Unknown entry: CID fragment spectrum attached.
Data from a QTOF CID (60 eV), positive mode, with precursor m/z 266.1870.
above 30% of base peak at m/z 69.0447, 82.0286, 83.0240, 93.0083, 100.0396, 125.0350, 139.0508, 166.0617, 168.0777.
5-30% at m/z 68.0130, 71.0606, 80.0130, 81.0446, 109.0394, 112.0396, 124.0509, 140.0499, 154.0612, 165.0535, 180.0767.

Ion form [M+H]+; neutral M computed as 266.1870 - 1.0073 = 265.1797.
Got 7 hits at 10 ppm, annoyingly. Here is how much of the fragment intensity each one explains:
C7H23N9S 0.0 ppm, 30%
C14H23N3O2 +2.6 ppm, 96%
C9H24ClN7 +5.9 ppm, 60%
We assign C14H23N3O2, which fits the MS/MS peaks best (+2.6 ppm; RDBE = 5).
Proposed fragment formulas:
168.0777 C7H10N3O2+, loss of C7H14
166.0617 C7H8N3O2+, loss of C7H16
139.0508 C6H7N2O2+, loss of C8H17N
125.0350 C5H5N2O2+, loss of C9H19N
93.0083 C4HN2O+, loss of C10H23NO
Interpreted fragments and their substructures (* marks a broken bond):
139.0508 *c1nc(OC)cc(OC)n1
Compound: CCC1CCCN(c2nc(OC)cc(OC)n2)CC1; Formula: C14H23N3O2
